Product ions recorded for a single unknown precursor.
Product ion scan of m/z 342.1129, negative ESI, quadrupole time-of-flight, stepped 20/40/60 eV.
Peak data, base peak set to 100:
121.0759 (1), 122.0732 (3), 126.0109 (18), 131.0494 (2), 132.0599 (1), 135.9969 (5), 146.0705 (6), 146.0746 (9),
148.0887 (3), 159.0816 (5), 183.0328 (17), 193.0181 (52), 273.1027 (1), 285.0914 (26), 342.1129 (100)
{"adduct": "[M-H]-", "neutral_mass": "343.1200", "fragments": "285.0914 C15H14ClN4-; 183.0328 C8H8ClN2O-; 126.0109 C6H5ClN-", "formula": "C17H18ClN5O", "rdbe": "11", "smiles": "CNC(=O)c1cc(Cl)ccc1NCc1cn2c(C)cc(C)nc2n1"}
